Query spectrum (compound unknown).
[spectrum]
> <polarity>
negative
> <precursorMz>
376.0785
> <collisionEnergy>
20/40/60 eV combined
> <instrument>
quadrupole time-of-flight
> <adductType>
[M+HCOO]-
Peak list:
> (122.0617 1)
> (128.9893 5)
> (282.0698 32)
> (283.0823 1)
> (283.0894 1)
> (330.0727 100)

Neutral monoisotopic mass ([M+HCOO]-): 376.0785 - 44.9982 = 331.0803 Da
Taking C15H19ClFNO2S from the 76 candidates at 10 ppm (-1.8 ppm error, RDBE 6).
Formulas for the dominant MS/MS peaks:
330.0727 C15H18ClFNO2S-, loss of formic acid from the adduct (CH2O2)
282.0698 C14H14ClFNO2-, loss of C2H6O2S
128.9893 C6H3ClF-, loss of C10H17NO4S
Suggested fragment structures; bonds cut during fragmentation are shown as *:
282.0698 *C(C)CC(=O)NC1CCOC1c1ccc(Cl)c(F)c1
128.9893 *c1ccc(Cl)c(F)c1
Answer: C15H19ClFNO2S, CSC(C)CC(=O)NC1CCOC1c1ccc(Cl)c(F)c1
